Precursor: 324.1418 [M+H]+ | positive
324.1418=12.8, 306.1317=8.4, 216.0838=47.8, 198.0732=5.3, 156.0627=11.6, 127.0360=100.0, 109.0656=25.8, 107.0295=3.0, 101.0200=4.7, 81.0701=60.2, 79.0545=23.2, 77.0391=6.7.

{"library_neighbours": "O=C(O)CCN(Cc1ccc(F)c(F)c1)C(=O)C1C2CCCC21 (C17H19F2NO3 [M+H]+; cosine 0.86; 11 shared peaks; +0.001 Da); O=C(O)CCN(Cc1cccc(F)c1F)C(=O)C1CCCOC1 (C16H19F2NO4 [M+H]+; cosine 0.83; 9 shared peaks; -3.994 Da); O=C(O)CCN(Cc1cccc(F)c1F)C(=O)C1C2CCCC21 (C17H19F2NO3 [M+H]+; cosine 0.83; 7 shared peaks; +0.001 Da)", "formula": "C17H19F2NO3", "groups": "carboxylic acid; amide; benzene ring; aryl fluoride", "smiles": "C1(C2CC2C(=O)N(CCC(=O)O)Cc2ccc(F)c(F)c2)CC1", "name": "3-(1-{[1,1'-bi(cyclopropane)]-2-yl}-N-[(3,4-difluorophenyl)methyl]formamido)propanoic acid", "instrument": "Bruker timsTOF Pro 2", "collision_energy": "stepped 20/40/60 eV", "ccs": "174.2"}
